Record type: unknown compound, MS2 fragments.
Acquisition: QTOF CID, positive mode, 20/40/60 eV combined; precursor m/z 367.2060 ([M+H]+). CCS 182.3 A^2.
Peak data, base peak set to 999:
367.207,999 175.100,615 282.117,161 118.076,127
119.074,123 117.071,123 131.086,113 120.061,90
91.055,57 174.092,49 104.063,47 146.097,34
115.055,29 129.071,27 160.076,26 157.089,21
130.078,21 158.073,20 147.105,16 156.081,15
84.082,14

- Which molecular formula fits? C19H30N2O3S
- Output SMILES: CCCS(=O)(=O)C(C)C(=O)NCc1ccc(CN2CCCCC2)cc1
